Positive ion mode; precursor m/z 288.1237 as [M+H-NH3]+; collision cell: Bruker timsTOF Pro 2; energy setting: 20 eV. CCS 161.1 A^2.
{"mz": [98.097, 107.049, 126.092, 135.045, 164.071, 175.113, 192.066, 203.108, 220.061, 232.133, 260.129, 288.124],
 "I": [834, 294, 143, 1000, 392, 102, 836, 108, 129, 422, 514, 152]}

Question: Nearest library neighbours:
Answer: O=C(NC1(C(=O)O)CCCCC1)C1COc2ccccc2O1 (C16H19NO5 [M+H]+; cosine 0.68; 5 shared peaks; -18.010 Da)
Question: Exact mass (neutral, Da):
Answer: 304.1423
Question: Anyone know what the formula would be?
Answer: C16H20N2O4
Question: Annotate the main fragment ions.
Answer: 260.129 C15H18NO3+, 232.133 C14H18NO2+, 192.066 C10H10NO3+, 164.071 C9H10NO2+, 135.045 C8H7O2+, 126.092 C7H12NO+, 107.049 C7H7O+, 98.097 C6H12N+
Question: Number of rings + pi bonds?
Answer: 8
Question: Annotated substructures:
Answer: amide; benzene ring
Question: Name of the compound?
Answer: 2-[N-cyclopentyl-1-(2,3-dihydro-1,4-benzodioxin-2-yl)formamido]acetamide
Question: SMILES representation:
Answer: NC(=O)CN(C(=O)C1COc2ccccc2O1)C1CCCC1
